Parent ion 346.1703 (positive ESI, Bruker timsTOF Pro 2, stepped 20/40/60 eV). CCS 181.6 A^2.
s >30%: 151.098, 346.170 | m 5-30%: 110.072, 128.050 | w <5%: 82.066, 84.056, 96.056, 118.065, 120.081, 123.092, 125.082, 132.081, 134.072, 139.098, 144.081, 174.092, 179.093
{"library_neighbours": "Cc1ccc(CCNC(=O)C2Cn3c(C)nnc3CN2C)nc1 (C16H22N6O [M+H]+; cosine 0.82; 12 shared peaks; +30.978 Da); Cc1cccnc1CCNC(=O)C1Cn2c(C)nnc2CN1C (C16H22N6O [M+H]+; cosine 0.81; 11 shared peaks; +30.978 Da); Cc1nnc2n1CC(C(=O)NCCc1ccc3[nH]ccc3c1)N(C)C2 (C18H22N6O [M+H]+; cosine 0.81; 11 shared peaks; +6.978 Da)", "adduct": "[M+H]+", "formula": "C17H23N5OS", "rdbe": "9", "smiles": "CSCCc1ccccc1NC(=O)C1Cn2c(C)nnc2CN1C"}
